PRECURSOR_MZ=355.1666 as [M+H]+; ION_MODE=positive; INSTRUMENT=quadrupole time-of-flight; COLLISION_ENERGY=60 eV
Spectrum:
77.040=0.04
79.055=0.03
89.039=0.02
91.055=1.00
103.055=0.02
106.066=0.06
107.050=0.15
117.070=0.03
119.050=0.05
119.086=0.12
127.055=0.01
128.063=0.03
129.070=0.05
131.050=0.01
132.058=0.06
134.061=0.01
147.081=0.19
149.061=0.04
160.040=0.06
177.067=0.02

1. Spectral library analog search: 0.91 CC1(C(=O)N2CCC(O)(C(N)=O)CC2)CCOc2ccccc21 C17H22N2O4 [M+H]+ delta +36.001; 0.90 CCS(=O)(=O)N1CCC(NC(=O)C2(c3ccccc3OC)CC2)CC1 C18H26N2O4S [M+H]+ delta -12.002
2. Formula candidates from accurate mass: C21H18N6 (+0.1 ppm), C20H22N2O4 (+3.9 ppm), C8H22F4N8OS (+5.6 ppm), C17H23F5O2 (-7.1 ppm), C13H27FN4O2S2 (+9.5 ppm); 63 CHNOPSFCl formulas within 10 ppm
3. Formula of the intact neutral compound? C20H22N2O4
4. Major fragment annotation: 160.040 C9H6NO2+, 147.081 C10H11O+, 132.058 C9H8O+, 129.070 C10H9+, 119.086 C9H11+, 107.050 C7H7O+, 106.066 C7H8N+, 91.055 C7H7+
5. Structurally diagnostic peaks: 91.055 = benzyl/tropylium; 77.040 = phenyl
6. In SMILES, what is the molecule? COC(=O)c1cccc(CNC(=O)NC2CC(C)Oc3ccccc32)c1
